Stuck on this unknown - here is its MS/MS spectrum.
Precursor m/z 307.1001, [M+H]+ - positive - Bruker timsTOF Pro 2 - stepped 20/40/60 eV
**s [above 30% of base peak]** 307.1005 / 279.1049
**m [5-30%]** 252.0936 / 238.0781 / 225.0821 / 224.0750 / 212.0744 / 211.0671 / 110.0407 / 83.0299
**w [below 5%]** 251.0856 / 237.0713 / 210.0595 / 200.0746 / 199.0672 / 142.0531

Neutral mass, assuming [M+H]+: 307.1001 - 1.0073 = 306.0928 Da.
We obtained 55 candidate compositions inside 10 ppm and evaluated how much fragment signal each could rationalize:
C7H20FN4O4PS +0.4 ppm, 85%
C11H19ClN4O2S +3.6 ppm, 80%
C17H11FN4O +3.7 ppm, 92%
C10H19N4O3PS +4.2 ppm, 83%
C9H15FN6O3S +5.8 ppm, 92%
Result: C17H11FN4O (+3.7 ppm, RDBE 14). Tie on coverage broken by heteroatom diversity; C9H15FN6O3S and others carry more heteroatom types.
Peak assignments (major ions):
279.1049 C16H12FN4+, loss of carbon monoxide (CO)
212.0744 C13H9FN2+, loss of C4H3N2O
211.0671 C13H8FN2+, loss of C4H4N2O
210.0595 C13H7FN2+, loss of C4H5N2O
200.0746 C12H9FN2+, loss of C5H3N2O
Everything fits Fc1ccc2nc(-c3ccc(Oc4cnccn4)cc3)[nH]c2c1, a C17H11FN4O molecule.
